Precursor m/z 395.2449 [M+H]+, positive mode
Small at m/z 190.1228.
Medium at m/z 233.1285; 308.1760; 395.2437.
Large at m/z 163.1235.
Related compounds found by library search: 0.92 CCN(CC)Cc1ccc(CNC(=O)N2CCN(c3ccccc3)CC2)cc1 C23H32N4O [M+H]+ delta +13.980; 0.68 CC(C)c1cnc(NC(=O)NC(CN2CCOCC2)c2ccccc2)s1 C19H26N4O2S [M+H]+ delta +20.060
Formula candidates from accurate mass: C23H30N4O2 (+1.9 ppm), C22H35ClN2O2 (-2.7 ppm), C15H35ClN8S (-4.5 ppm), C12H30N10O5 (-6.2 ppm); 45 CHNOPSFCl formulas within 10 ppm
Write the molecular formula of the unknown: C23H30N4O2
What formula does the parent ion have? C23H31N4O2+
Which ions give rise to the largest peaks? 308.1760 C19H22N3O+; 233.1285 C13H17N2O2+; 163.1235 C10H15N2+
Unsaturation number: 11
Best-matching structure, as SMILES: O=C(NCc1ccc(CN2CCOCC2)cc1)N1CCN(c2ccccc2)CC1
Instrument: Bruker timsTOF Pro 2
CE: 20 eV
CCS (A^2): 190.4
